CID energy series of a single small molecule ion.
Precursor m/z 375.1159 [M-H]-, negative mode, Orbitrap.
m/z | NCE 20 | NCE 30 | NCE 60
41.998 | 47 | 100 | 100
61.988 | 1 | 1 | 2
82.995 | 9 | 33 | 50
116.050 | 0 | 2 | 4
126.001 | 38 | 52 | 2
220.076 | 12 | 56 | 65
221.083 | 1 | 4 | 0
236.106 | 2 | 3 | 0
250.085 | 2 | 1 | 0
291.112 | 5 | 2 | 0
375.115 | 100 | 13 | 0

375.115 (C22H19N2O2S-) dominates at low energy and 41.998 (CNO-) at high energy.
{"fragments": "220.076 C15H10NO-, 126.001 C5H4NOS-, 41.998 CNO-", "formula": "C22H20N2O2S", "smiles": "c1(OC)ccc(C(CNC(=O)c2cccs2)c2c[nH]c3ccccc23)cc1"}
